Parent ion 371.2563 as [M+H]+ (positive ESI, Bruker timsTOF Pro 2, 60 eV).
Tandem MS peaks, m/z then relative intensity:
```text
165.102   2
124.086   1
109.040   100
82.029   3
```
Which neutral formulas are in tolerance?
C20H30N6O (+2.5 ppm), C25H32F2 (+4.9 ppm), C17H36F2N2O2S (+6.7 ppm), C22H39ClS (+7.9 ppm); 27 CHNOPSFCl formulas within 10 ppm
Identify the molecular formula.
C20H30N6O
Tentative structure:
CCC(C)n1ncc(C(=O)N2CCC(N(C)c3ccc(C)nn3)CC2)c1C
